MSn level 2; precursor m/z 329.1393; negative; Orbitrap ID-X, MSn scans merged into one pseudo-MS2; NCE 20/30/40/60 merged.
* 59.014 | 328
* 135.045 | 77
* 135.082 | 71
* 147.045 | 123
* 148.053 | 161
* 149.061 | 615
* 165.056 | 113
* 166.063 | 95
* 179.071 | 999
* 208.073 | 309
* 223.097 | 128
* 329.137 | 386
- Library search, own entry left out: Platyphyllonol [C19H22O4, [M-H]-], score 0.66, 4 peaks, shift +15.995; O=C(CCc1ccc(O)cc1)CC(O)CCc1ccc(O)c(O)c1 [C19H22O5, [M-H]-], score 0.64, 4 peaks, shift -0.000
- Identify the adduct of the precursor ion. [M-H]-
- What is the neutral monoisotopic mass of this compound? 330.1467
- Suggest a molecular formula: C19H22O5
- Which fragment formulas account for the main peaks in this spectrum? 179.071 C10H11O3-; 149.061 C9H9O2-; 59.014 C2H3O2-
- Any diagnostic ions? 59.014 = acetate or sugar cross-ring ion
- Structural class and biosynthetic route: Shikimates and Phenylpropanoids > Diarylheptanoids
- Enter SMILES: COc1cc(CCCOC(=O)CCc2ccc(O)cc2)ccc1O
- Compound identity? 3-(4-hydroxy-3-methoxyphenyl)propyl 3-(4-hydroxyphenyl)propanoate
- What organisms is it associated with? Dendrobium plicatile
